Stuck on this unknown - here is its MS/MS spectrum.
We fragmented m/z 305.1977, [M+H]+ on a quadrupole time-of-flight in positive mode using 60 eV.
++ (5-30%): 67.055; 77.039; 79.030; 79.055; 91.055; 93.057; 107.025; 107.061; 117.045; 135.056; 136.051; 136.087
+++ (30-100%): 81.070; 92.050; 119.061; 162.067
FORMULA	C16H24N4O2
SMILES	CCCC1(CO)CCN(C(=O)Nc2ccc(C3CC3)nn2)C1
